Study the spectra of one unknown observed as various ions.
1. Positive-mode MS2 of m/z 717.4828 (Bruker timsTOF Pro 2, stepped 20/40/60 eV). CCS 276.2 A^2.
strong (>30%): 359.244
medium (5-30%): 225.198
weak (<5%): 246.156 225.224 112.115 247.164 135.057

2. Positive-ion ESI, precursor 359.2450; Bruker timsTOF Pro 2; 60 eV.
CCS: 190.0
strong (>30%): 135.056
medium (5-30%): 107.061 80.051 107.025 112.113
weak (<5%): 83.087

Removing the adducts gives 358.2378 from 717.4828 as [2M+H]+; 358.2377 from 359.2450 as [M+H]+.
{"formula": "C20H30N4O2", "fragments": "from the [M+H]+ precursor, 135.056 C7H7N2O+, 112.113 C7H14N+, 107.061 C6H7N2+, 107.025 C5H3N2O+, 80.051 C5H6N+", "smiles": "CC1(CC(=O)NC2CCN(C(=O)c3c[nH]c(C4CC4)n3)CC2(C)C)CC1"}
